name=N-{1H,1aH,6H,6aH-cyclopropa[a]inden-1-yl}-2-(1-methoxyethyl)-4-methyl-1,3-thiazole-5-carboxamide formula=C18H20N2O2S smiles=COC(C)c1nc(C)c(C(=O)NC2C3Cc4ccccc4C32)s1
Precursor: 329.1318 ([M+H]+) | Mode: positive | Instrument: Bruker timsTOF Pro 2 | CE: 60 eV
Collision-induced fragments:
[70.995, 0.22] [73.011, 0.10] [84.003, 0.24] [91.055, 0.26](C7H7+)
[115.055, 0.66](C9H7+) [117.070, 1.00](C9H9+) [126.038, 0.38](C6H8NS+) [127.055, 0.39](C10H7+)
[128.063, 0.49](C10H8+) [129.071, 0.36](C10H9+) [141.070, 0.08] [143.074, 0.19](C10H9N+)
[144.082, 0.30](C10H10N+) [165.070, 0.16] [178.079, 0.09] [184.035, 0.11]
CCS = 181.4
